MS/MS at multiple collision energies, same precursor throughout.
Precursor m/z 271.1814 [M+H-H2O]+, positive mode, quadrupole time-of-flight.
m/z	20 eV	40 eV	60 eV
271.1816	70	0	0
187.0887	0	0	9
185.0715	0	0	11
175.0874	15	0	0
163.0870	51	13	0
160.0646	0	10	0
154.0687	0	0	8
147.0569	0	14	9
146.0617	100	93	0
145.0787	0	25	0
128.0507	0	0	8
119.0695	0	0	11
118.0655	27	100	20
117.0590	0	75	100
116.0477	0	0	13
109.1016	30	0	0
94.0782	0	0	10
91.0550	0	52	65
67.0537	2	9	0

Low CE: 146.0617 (C9H8NO+) most intense. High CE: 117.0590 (C8H7N+) most intense.
1. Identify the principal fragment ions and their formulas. 185.0715 C11H9N2O+; 175.0874 C10H11N2O+; 163.0870 C9H11N2O+; 160.0646 C9H8N2O+; 147.0569 C8H7N2O+; 146.0617 C9H8NO+; 145.0787 C9H9N2+; 118.0655 C8H8N+
2. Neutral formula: C17H24N2O2
3. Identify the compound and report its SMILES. CC(C)C(O)C1(CNC(=O)c2cccnc2C2CC2)CC1
